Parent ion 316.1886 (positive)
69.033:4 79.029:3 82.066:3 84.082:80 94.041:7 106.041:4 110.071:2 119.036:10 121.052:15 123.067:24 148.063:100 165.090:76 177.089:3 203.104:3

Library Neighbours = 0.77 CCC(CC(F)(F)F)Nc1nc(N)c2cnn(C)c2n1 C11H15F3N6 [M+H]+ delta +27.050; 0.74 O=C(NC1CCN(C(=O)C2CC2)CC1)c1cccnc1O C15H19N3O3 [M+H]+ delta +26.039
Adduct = [M+H]+
Candidate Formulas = C15H21N7O (+1.8 ppm), C15H29N3S2 (+3.3 ppm), C19H25NO3 (-6.7 ppm); 21 CHNOPSFCl formulas within 10 ppm
Formula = C15H21N7O
Precursor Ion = C15H22N7O+
Fragments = 165.090 C6H9N6+, 148.063 C6H6N5+, 84.082 C5H10N+
Diagnostic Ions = 84.082 = tetrahydropyridinium (piperidine type)
Groups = amide; piperidine; pyrazole; pyrimidine
Smiles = Cn1ncc2c(N)nc(NC3CCN(C(=O)C4CC4)CC3)nc21
Instrument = Bruker timsTOF Pro 2
Collision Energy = 60 eV
Ccs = 172.2
